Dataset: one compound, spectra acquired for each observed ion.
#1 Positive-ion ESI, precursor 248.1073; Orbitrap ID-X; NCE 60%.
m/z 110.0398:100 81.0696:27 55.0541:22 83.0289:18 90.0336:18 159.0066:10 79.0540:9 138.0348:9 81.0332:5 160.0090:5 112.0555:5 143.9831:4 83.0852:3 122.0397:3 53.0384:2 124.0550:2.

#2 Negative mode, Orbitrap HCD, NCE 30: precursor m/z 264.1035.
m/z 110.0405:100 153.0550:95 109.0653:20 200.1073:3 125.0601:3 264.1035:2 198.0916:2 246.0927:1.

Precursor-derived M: 265.1106 from 248.1073 as [M+H-H2O]+, 265.1108 from 264.1035 as [M-H]-.
1. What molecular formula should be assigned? C14H16FNO3
2. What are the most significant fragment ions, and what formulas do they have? from the [M+H-H2O]+ precursor, 110.0398 C6H5FN+; 90.0336 C6H4N+; 81.0696 C6H9+; 79.0540 C6H7+; 55.0541 C4H7+
3. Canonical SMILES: C(=O)(O)C1CCCCC1C(=O)Nc1ccccc1F
